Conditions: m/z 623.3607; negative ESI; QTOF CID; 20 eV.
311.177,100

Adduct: [2M-H]-
Formula: C19H24N2O2
